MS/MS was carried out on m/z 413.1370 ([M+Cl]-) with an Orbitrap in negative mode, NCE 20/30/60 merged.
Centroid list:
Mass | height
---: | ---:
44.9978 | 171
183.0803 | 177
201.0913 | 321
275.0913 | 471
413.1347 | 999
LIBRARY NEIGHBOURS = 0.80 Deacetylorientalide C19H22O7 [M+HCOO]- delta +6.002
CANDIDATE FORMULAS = C20H26O7 (-0.7 ppm), C11H28FN4O7P (-1.0 ppm), C15H27ClN4O5 (+1.6 ppm), C16H23ClN8O (-1.9 ppm), C12H24FN8O3P (-4.5 ppm); 44 CHNOPSFCl formulas within 5 ppm
FORMULA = C20H26O7
FRAGMENTS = 201.0913 C13H13O2-, 44.9978 CHO2-
CLASS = Prenol lipids / Terpene lactones
GROUPS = ester; lactone; aldehyde; alcohol
SMILES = C=C1C(=O)OC2C=C(CO)CCC=C(C=O)C(O)C(OC(=O)C(C)CC)C12
